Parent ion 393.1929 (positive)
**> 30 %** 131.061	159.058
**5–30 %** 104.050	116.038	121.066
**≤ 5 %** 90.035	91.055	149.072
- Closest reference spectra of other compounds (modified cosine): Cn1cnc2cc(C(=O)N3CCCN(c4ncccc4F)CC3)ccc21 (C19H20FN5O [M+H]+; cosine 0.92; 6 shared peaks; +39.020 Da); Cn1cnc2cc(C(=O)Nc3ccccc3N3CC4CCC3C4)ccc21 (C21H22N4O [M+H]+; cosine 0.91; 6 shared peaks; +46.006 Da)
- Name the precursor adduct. [M+H]+
- Formula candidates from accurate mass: C13H26FN8O3P (+1.7 ppm), C22H24N4O3 (+2.0 ppm), C20H29N2O4P (-2.2 ppm), C13H27F3N4O6 (-6.7 ppm); 92 CHNOPSFCl formulas within 10 ppm
- Empirical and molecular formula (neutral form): C22H24N4O3
- For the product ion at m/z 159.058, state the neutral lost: C13H18N2O2
- Key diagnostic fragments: 91.055 = benzyl/tropylium
- Structure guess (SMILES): COc1cccc(CC(=O)N2CCN(C(=O)c3ccc4c(c3)ncn4C)CC2)c1
- Instrument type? Bruker timsTOF Pro 2
- Which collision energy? 60 eV
- CCS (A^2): 188.1
